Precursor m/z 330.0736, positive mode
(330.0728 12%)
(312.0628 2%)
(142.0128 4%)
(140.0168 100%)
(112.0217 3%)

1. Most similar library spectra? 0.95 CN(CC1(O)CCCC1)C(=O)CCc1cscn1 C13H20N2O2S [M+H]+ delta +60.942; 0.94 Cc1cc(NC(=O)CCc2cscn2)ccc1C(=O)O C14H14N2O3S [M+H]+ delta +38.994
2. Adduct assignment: [M+H]+
3. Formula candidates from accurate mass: C8H8F5N7O2 (+1.1 ppm), C16H15N3OS2 (+2.0 ppm), C10H17FNO8P (-3.8 ppm), C7H12F5N3O6 (+5.2 ppm); 80 CHNOPSFCl formulas within 10 ppm
4. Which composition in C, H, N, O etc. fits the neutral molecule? C16H15N3OS2
5. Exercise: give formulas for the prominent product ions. 140.0168 C6H6NOS+, 112.0217 C5H6NS+
6. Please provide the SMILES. Cc1csc(-c2ccc(NC(=O)CCc3nccs3)cc2)n1
7. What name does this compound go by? N-[4-(4-methyl-1,3-thiazol-2-yl)phenyl]-3-(1,3-thiazol-2-yl)propanamide
8. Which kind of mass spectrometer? Bruker timsTOF Pro 2
9. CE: 20 eV
10. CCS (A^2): 182.1
